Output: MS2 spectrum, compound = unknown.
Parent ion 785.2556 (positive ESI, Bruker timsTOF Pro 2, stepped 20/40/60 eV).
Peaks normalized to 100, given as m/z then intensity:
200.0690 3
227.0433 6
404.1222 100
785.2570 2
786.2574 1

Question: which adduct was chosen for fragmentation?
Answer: [2M+Na]+
Question: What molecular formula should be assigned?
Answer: C20H19N3O5
Question: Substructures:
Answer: amide, benzene ring
Question: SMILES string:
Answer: CC(C)Oc1ccc(-c2nonc2NC(=O)C2COc3ccccc3O2)cc1
